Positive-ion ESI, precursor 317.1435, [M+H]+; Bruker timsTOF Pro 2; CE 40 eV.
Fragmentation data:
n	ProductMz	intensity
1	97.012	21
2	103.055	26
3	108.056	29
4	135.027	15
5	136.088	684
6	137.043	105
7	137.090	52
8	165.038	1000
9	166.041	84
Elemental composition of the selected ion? C16H21N4OS+. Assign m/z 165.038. C9H9OS+. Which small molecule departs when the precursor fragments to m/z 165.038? C7H12N4. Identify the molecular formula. C16H20N4OS. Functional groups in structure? amide; thiophene. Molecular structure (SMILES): O=C(NCCc1nnc2n1CCC2)c1csc2c1CCCC2.
